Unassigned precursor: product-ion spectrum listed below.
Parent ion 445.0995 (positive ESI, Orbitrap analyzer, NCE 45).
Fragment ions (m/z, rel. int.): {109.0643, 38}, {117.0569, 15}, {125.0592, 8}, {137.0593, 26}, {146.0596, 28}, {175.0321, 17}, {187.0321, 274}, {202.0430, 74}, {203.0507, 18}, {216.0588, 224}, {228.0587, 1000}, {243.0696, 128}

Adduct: [M+H]+
Neutral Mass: 444.0926
Precursor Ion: C20H21N4O4S2+
Fragments: 243.0696 C12H11N4S+, 228.0587 C12H10N3S+, 216.0588 C11H10N3S+
Formula: C20H20N4O4S2
Rdbe: 13
Groups: methoxy; sulfonamide; benzene ring; imidazole
Smiles: COc1ccc(OC)c(S(=O)(=O)NCc2c(-c3ccccc3)nc3sc(C)nn23)c1
Name: 2,5-DIMETHOXY-N-({2-METHYL-6-PHENYLIMIDAZO[2,1-B][1,3,4]THIADIAZOL-5-YL}METHYL)BENZENE-1-SULFONAMIDE
